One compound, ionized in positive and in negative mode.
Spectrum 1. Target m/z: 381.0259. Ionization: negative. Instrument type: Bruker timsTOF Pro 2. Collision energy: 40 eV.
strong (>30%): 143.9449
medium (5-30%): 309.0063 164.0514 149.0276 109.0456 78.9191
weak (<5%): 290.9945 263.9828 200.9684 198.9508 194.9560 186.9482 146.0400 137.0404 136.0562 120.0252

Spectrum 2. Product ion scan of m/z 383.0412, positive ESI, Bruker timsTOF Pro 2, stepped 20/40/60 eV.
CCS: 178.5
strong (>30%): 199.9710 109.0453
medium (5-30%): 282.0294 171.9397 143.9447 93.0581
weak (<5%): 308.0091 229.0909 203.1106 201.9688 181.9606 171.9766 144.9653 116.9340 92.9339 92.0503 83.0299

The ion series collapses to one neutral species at 382.0332 from 381.0259 as [M-H]-; 382.0339 from 383.0412 as [M+H]+.
- Provide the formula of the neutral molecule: C16H16BrFN2O3
- Formula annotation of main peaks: from the [M+H]+ precursor, 308.0091 C14H12BrFNO+, 199.9710 C7H7BrNO+, 171.9397 C5H3BrNO+, 143.9447 C4H3BrN+, 109.0453 C7H6F+
- Annotation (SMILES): CCn1cc(Br)cc1C(=O)N(CC(=O)O)Cc1ccc(F)cc1
